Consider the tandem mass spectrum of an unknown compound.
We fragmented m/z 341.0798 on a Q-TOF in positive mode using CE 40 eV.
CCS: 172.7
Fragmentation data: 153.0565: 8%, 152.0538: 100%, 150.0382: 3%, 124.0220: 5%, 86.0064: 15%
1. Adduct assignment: [M+H]+
2. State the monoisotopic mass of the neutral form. 340.0715
3. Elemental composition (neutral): C15H17FN2O2S2
4. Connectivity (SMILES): Cc1cc(F)cc(S(=O)(=O)NC2(c3nccs3)CCCC2)c1
